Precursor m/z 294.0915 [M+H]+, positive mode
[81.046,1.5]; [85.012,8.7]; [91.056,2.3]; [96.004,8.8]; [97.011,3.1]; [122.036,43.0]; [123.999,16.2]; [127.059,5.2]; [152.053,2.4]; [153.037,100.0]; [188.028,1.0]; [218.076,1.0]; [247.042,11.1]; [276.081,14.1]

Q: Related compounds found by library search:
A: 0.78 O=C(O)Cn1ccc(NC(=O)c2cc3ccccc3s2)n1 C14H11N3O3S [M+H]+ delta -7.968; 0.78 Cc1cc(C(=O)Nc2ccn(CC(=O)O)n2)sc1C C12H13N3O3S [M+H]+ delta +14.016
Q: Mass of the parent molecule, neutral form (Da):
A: 293.0834
Q: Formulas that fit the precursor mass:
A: C10H16FN3O4S (-1.1 ppm), C13H15N3O3S (+2.8 ppm), C10H13F6NO2 (-2.8 ppm); 43 CHNOPSFCl formulas within 10 ppm
Q: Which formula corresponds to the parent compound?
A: C13H15N3O3S
Q: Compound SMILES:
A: CCCc1ccc(C(=O)Nc2ccn(CC(=O)O)n2)s1
Q: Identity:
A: 2-[3-(5-propylthiophene-2-amido)-1H-pyrazol-1-yl]acetic acid
Q: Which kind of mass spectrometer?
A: Bruker timsTOF Pro 2
Q: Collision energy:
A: 40 eV
Q: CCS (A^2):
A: 171.9
